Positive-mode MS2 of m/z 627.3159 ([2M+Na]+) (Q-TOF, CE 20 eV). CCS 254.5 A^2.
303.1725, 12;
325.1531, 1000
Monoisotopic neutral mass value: 302.1630. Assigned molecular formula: C17H22N2O3.
